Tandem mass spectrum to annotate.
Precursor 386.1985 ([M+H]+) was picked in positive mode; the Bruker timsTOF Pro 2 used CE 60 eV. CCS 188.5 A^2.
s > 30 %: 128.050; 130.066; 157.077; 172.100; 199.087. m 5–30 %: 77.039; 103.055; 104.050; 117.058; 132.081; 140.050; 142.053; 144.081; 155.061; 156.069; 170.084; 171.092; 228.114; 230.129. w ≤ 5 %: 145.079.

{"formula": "C23H23N5O", "groups": "amide; benzene ring; pyrazole", "smiles": "Cc1cc(C)n(-c2ccc(C(=O)N(C)Cc3cnn(-c4ccccc4)c3)cc2)n1", "name": "4-(3,5-dimethyl-1H-pyrazol-1-yl)-N-methyl-N-[(1-phenyl-1H-pyrazol-4-yl)methyl]benzamide"}
